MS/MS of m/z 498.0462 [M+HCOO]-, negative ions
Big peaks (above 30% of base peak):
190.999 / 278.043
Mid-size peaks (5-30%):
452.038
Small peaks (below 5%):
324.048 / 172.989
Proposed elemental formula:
C18H13F6NO4S
What's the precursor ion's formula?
C19H14F6NO6S-
Main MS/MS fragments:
452.038 C18H12F6NO4S-, 190.999 C4H6F3O3S-
Class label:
Benzenoids > Benzene and substituted derivatives > Diphenylethers
Assigned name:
BAY 59-3074
Annotation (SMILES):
N#Cc1c(Oc2cccc(OS(=O)(=O)CCCC(F)(F)F)c2)cccc1C(F)(F)F
Instrument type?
Orbitrap ID-X
Which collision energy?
15% (normalized)
